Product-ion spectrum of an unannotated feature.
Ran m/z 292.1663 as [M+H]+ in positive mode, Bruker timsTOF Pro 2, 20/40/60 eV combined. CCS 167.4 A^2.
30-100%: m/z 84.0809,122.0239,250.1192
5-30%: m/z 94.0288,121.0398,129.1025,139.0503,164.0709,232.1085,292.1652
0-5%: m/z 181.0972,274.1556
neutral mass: 291.1583
precursor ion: C15H22N3O3+
fragments: 250.1192 C12H16N3O3+; 232.1085 C12H14N3O2+; 164.0709 C9H10NO2+; 129.1025 C6H13N2O+; 122.0239 C6H4NO2+; 121.0398 C6H5N2O+; 94.0288 C5H4NO+; 84.0809 C5H10N+
neutral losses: C3H6 (propene) to 250.1192
formula: C15H21N3O3
rdbe: 7
groups: amide, lactam, pyridine
smiles: c1(C(=O)NC2CCCCNC2=O)cccnc1OC(C)C
name: N-(2-oxoazepan-3-yl)-2-(propan-2-yloxy)pyridine-3-carboxamide
